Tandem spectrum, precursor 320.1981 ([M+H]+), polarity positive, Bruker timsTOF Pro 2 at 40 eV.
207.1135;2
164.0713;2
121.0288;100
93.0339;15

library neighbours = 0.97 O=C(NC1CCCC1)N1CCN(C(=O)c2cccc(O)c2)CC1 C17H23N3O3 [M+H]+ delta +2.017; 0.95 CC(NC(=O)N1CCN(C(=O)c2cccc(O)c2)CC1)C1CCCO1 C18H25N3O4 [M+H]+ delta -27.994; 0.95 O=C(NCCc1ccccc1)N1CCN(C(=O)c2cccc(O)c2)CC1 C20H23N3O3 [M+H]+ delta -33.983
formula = C17H25N3O3
precursor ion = C17H26N3O3+
fragments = 121.0288 C7H5O2+, 93.0339 C6H5O+
rdbe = 7
smiles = CC(C)(C)CNC(=O)N1CCN(C(=O)c2cccc(O)c2)CC1
name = N-(2,2-dimethylpropyl)-4-(3-hydroxybenzoyl)piperazine-1-carboxamide
